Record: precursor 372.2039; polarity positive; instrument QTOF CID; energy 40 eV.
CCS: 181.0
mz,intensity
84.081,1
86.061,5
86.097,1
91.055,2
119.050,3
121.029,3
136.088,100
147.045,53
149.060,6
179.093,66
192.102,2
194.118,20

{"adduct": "[M+H]+", "formula": "C19H25N5O3", "groups": "urea; benzene ring", "smiles": "CCN(CC1COc2ccccc2O1)C(=O)NC1CCCn2nc(C)nc21"}
